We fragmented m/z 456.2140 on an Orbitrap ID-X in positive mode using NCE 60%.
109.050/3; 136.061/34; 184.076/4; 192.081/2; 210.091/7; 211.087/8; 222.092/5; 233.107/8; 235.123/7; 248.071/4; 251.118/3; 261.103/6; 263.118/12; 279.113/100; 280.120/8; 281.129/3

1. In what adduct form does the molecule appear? [M+H]+
2. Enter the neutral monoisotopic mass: 455.2070
3. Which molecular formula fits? C25H25N7O2
4. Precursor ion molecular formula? C25H26N7O2+
5. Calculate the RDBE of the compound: 17
6. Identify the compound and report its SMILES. CC(Nc1ncnc(N)c1C#N)c1cc2cccc(-c3ccc(=O)n(C)c3)c2c(=O)n1C(C)C
